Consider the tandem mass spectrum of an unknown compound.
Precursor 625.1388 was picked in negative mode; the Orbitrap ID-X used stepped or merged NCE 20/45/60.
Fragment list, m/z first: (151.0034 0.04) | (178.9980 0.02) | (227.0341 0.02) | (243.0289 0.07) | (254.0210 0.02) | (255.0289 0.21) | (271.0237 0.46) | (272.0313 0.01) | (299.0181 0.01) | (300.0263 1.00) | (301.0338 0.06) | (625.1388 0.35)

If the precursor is [M-H]-, then M = 625.1388 + 1.0073 = 626.1461 Da.
558 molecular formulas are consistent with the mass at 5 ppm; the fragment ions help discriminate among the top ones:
C25H20F6N8O5 0.0 ppm, 100%
C26H27N8O7PS 0.0 ppm, 100%
C29H24F2N4O10 0.0 ppm, 100%
C31H21F3N8O2S +0.1 ppm, 100%
C27H30O17 -3.6 ppm, 100%
Parsimony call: C27H30O17 (-3.6 ppm, RDBE 13) beats C25H20F6N8O5, which covers the fragments equally but needs more heteroatom kinds.
Interpretation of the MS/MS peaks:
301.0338 C15H9O7-, loss of C12H20O10
300.0263 C15H8O7-, loss of C12H21O10
271.0237 C14H7O6-, loss of C13H22O11
255.0289 C14H7O5-, loss of C13H22O12
151.0034 C7H3O4-, loss of C20H26O13; flavonoid A-ring RDA ion (1,3A-)
The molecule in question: Baimaside (C27H30O17), SMILES O=c1c(OC2OC(CO)C(O)C(O)C2OC2OC(CO)C(O)C(O)C2O)c(-c2ccc(O)c(O)c2)oc2cc(O)cc(O)c12.
What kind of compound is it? Flavonoids / Flavonoid glycosides
It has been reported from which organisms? Equisetum arvense, Warburgia stuhlmannii, among others
